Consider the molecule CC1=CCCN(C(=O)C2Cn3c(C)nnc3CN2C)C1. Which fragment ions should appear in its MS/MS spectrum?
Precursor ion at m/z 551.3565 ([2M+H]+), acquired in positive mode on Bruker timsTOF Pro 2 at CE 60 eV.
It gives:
- 110.0971:0.04 = C7H12N+
- 134.0720:0.11 = C7H8N3+
- 151.0985:1.00 = C7H11N4+
- 152.1075:0.03 = C9H14NO+
- 152.1306:0.07 = C9H16N2+
- 276.1818:0.64 = C14H22N5O+
Collision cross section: 250.3
